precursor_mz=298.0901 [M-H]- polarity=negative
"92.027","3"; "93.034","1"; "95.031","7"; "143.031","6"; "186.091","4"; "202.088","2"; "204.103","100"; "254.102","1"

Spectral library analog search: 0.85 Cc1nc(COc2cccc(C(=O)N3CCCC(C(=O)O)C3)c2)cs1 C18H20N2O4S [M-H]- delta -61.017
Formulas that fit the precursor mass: C9H21N3O4S2 (+0.1 ppm), C14H15F2NO4 (+1.5 ppm), C11H23Cl2N3S (-5.3 ppm); 39 CHNOPSFCl formulas within 10 ppm
Proposed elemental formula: C14H15F2NO4
Major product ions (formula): 204.103 C12H14NO2-; 186.091 C12H12NO-; 92.027 C6H4O-
Lost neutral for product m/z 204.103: C2F2O2
Tentative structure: O=C(O)C1CCN(C(=O)c2cccc(OC(F)F)c2)CC1
Instrument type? Bruker timsTOF Pro 2
CE: 40 eV
Collision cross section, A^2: 162.9
